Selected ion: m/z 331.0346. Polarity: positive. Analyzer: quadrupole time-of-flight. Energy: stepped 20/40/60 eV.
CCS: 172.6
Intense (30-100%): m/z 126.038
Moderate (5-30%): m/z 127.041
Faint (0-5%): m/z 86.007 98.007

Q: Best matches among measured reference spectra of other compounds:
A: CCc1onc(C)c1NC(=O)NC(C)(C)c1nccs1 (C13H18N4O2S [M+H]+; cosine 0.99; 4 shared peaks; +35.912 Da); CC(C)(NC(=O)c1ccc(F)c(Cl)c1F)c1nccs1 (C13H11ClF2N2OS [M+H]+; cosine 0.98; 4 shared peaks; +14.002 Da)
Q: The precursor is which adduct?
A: [M+H]+
Q: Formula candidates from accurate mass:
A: C13H15ClN2O2S2 (+3.0 ppm), C13H9F3N2O3S (-3.9 ppm), C17H9F2O3P (+4.8 ppm), C12H8F2N2O7 (-8.0 ppm); 117 CHNOPSFCl formulas within 10 ppm
Q: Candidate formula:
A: C13H15ClN2O2S2
Q: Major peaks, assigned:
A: 126.038 C6H8NS+; 86.007 C3H4NS+
Q: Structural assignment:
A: Cc1ccc(S(=O)(=O)NC(C)(C)c2nccs2)cc1Cl
